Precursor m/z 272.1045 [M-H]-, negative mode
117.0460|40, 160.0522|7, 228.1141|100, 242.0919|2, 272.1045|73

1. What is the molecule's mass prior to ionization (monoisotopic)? 273.1113
2. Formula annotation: C14H15N3O3
3. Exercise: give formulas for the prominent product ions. 228.1141 C13H14N3O-; 160.0522 C8H6N3O-; 117.0460 C7H5N2-
4. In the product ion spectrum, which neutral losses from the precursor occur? CO2 (carbon dioxide) to 228.1141
5. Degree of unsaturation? 9
6. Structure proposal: CC1(C(=O)O)CCN(C(=O)c2ccc3nccn3c2)C1
7. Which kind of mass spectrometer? Bruker timsTOF Pro 2
8. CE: 20 eV
9. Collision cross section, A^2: 163.7
